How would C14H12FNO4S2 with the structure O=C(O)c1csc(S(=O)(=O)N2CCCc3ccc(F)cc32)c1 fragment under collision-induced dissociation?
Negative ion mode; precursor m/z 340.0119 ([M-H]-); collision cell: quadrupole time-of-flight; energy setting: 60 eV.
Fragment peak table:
(80.9803 43) [C4HS-]|(146.0412 511)|(148.0565 625) [C9H7FN-]|(150.0724 1000) [C9H9FN-]
Collision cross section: 180.8
